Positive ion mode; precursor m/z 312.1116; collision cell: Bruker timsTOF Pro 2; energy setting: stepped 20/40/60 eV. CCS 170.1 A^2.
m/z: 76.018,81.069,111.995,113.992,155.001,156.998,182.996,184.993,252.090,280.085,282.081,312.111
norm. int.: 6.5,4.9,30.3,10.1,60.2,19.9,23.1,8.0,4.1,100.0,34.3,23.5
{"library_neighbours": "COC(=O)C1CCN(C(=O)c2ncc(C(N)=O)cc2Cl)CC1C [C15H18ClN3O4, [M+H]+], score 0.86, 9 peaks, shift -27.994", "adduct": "[M+H]+", "formula": "C14H18ClN3O3", "fragments": "280.085 C13H15ClN3O2+, 155.001 C6H4ClN2O+, 111.995 C5H3ClN+", "smiles": "COCC1CCCCN1C(=O)c1ncc(C(N)=O)cc1Cl"}
